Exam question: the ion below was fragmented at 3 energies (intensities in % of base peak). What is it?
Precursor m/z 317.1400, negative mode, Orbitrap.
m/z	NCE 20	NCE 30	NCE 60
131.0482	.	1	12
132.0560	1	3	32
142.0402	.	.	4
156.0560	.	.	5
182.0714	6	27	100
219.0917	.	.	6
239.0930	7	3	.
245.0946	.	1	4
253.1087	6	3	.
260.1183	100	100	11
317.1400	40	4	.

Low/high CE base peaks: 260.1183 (C17H14N3-) / 182.0714 (C11H8N3-).
{"adduct": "[M-H]-", "fragments": "260.1183 C17H14N3-; 182.0714 C11H8N3-; 132.0560 C7H6N3-; 131.0482 C7H5N3-", "formula": "C19H18N4O", "smiles": "CNC(=O)C1=C(C)Nc2nc3ccccc3n2C1c1ccccc1"}
